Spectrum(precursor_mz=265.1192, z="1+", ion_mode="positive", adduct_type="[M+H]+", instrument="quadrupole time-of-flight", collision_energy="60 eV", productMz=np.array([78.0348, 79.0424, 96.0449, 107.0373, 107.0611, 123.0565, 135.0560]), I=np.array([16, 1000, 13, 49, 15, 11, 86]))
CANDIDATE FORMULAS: C13H16N2O4 (+3.5 ppm), C13H16F4O (-6.8 ppm), C14H17FN2S (+8.6 ppm); 17 CHNOPSFCl formulas within 10 ppm
FORMULA: C13H16N2O4
FRAGMENTS: 135.0560 C7H7N2O+; 107.0373 C6H5NO+; 79.0424 C5H5N+
SMILES: O=C(NCC1(C(=O)O)CCOCC1)c1ccncc1
